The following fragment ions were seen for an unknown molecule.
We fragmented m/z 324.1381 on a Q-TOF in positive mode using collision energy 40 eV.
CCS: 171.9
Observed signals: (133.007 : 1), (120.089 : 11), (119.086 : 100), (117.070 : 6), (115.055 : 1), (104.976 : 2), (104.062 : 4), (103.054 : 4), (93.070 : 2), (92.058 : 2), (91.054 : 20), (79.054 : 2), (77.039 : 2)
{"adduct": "[M+H]+", "formula": "C15H21N3O3S", "smiles": "CCc1noc(CN(C)S(=O)(=O)c2c(C)cc(C)cc2C)n1"}
